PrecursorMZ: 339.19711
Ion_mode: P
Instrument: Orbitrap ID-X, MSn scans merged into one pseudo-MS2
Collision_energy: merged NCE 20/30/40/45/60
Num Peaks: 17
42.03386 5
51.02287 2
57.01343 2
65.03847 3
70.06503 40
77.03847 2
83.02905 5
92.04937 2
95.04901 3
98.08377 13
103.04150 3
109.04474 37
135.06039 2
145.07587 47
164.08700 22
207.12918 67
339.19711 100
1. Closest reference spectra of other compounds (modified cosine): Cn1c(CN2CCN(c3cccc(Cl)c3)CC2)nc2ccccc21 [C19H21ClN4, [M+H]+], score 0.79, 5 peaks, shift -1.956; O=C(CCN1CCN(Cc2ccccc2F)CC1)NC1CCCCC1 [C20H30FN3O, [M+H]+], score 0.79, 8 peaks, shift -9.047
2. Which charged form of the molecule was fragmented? [M+H]+
3. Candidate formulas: C10H21F3N10 (-1.3 ppm), C16H28F2O5 (-1.9 ppm), C16H32Cl2N2O (+2.0 ppm), C20H23FN4 (-2.5 ppm), C14H31ClN4OS (-2.6 ppm); 17 CHNOPSFCl formulas within 5 ppm
4. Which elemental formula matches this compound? C20H23FN4
5. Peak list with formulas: 207.12918 C12H16FN2+; 145.07587 C9H9N2+; 70.06503 C4H8N+
6. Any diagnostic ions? 109.04474 = fluorobenzyl; 77.03847 = phenyl
7. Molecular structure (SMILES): Cn1c(CN2CCN(Cc3cccc(F)c3)CC2)nc2ccccc21
